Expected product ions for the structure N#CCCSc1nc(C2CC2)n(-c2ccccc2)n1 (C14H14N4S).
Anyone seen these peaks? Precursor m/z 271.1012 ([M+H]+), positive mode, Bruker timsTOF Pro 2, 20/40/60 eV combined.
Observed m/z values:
data = {68.0491: 3, 77.0383: 6, 91.0413: 3, 91.0544: 3, 92.0494: 8, 93.0571: 4, 103.0543: 5, 109.0108: 11, 118.0526: 6, 124.0215: 5, 151.0327: 9, 218.0752: 100, 220.0721: 6, 271.1016: 31}
